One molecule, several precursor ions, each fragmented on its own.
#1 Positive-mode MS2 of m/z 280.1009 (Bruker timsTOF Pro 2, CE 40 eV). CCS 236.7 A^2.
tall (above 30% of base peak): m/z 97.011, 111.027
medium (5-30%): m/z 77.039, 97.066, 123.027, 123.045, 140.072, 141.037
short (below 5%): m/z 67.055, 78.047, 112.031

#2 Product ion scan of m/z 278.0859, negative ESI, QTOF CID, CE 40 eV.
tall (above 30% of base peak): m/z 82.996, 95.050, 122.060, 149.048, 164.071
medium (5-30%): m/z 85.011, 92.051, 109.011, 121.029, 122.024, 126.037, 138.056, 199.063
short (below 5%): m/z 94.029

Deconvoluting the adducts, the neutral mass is 279.0936 from 280.1009 as [M+H]+, 279.0932 from 278.0859 as [M-H]-.
1. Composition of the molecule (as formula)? C14H17NO3S
2. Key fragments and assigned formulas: from the [M+H]+ precursor, 123.045 C7H7O2+; 123.027 C7H7S+; 111.027 C6H7S+; 97.066 C6H9O+; 97.011 C5H5S+
3. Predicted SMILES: Cc1cc(C(=O)NC(CCO)c2cccs2)c(C)o1
